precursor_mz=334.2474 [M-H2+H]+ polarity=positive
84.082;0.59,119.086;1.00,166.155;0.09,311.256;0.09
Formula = C19H33N3O2
Fragments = 119.086 C9H11+; 84.082 C5H10N+
Smiles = O=C(CN1CCCC1CC1CCCCC1)NC1CCCCNC1=O
Instrument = Bruker timsTOF Pro 2
Collision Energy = 60 eV
Ccs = 181.4
